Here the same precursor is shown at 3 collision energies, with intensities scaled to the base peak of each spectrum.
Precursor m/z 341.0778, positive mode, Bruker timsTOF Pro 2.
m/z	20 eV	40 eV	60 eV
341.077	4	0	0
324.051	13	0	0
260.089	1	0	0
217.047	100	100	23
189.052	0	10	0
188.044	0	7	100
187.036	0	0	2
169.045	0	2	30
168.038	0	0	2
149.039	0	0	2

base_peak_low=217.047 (C13H7F2O+); base_peak_high=188.044 (C12H6F2+)
adduct	[M+H]+
formula	C15H14F2N2O3S
smiles	C(=O)(NCCS(N)(=O)=O)c1ccc(-c2ccc(F)cc2)cc1F
name	3,4'-difluoro-N-(2-sulfamoylethyl)-[1,1'-biphenyl]-4-carboxamide
